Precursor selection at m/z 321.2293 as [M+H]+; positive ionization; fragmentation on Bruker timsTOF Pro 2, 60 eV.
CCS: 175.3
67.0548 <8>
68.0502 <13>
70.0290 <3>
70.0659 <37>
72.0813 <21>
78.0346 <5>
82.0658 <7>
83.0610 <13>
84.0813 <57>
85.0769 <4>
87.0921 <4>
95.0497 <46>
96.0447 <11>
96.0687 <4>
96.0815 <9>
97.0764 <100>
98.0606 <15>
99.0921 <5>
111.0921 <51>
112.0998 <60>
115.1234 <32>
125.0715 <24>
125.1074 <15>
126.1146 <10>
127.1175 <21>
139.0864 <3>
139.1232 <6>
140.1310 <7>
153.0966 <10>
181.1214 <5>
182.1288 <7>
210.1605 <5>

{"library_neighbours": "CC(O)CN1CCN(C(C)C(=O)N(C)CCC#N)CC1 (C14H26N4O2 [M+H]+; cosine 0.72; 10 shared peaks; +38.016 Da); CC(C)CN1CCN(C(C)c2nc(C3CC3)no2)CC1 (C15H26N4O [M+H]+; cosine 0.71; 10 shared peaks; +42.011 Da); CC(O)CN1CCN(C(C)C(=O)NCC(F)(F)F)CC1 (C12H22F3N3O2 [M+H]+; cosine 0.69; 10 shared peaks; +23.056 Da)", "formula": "C17H28N4O2", "fragments": "112.0998 C6H12N2+; 111.0921 C6H11N2+; 97.0764 C5H9N2+; 95.0497 C6H7O+; 84.0813 C5H10N+", "diagnostic_ions": "70.0659 = pyrrolinium (proline/pyrrolidine immonium)", "smiles": "CCN1CCN(C2CCN(C(=O)NCCc3ccco3)C2)CC1"}
